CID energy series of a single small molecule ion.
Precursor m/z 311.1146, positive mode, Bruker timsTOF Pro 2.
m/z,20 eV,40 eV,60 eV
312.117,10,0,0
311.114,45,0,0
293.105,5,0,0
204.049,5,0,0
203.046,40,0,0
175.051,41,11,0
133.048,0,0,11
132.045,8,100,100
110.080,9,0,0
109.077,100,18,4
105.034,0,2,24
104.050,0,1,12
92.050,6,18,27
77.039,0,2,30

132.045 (C8H6NO+) becomes the base peak at high energy, while 109.077 (C6H9N2+) holds that role at low energy.
1. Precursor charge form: [M+H]+
2. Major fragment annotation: 203.046 C10H7N2O3+; 175.051 C9H7N2O2+; 132.045 C8H6NO+; 109.077 C6H9N2+; 92.050 C6H6N+; 77.039 C6H5+
3. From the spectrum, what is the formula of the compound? C16H14N4O3
4. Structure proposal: O=C(Cn1c(=O)[nH]c(=O)c2ccccc21)NCc1ccccn1
